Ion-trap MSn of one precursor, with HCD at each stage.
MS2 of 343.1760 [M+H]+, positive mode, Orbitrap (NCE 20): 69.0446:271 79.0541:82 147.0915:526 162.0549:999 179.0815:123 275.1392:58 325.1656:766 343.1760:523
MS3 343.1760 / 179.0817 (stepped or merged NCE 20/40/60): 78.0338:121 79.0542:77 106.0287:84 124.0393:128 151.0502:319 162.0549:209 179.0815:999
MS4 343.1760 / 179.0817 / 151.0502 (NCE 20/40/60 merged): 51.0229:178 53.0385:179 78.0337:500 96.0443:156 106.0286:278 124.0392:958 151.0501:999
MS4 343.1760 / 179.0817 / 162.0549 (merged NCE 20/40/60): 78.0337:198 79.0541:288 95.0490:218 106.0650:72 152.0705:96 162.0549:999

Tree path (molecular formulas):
C18H23N4O3+, minus C9H12N2O gives C9H11N2O2+, minus C2H4 gives C7H7N2O2+
C18H23N4O3+, minus C9H12N2O gives C9H11N2O2+, minus H3N gives C9H8NO2+
Q: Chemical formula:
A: C18H22N4O3
Q: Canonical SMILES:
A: O=C(NC1CC(Cn2cccn2)CC1O)c1cnc2c(c1)CCCO2
